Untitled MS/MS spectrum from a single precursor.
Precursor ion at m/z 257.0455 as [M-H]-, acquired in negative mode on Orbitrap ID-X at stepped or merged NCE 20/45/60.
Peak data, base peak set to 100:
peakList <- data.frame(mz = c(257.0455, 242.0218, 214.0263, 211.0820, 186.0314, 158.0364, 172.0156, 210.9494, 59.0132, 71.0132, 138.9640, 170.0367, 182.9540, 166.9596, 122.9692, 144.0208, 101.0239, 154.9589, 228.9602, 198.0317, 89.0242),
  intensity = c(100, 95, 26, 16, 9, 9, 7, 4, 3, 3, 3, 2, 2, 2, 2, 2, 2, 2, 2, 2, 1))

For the [M-H]- case the neutral comes to 257.0455 + 1.0073 = 258.0528 Da.
Within 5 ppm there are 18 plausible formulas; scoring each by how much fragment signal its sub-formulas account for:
C14H10O5 -0.2 ppm, 84%
C12H12F2O2S +0.7 ppm, 83%
C9H13F3O3S -3.8 ppm, 77%
Final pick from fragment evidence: C14H10O5, at -0.2 ppm, RDBE 10.
Formulas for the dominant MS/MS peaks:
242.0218 C13H6O5-, loss of a methyl radical (CH3)
214.0263 C12H6O4-, loss of C2H3O
Cleaved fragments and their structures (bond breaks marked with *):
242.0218 *Oc1cc(O)c2c(=O)c3cc(O)ccc3oc2c1
State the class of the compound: Organoheterocyclic compounds > Benzopyrans
Biological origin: Gentiana lutea, Calophyllum teysmannii, Swertia petiolata, Polygala tenuifolia, among others
The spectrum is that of Gentisin, C14H10O5, SMILES c1cc2oc3cc(OC)cc(O)c3c(=O)c2cc1O.
